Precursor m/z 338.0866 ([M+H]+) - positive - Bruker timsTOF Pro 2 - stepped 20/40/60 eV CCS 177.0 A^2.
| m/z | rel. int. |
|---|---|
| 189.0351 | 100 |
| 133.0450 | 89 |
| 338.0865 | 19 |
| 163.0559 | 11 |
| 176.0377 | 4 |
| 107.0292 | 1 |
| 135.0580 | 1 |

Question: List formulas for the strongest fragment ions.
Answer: 189.0351 C11H6FO2+; 176.0377 C6H10NO3S+; 163.0559 C10H8FO+; 133.0450 C9H6F+
Question: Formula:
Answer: C16H16FNO4S
Question: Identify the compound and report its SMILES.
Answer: O=C(NCC1CCS(=O)(=O)C1)c1ccc(-c2ccccc2F)o1
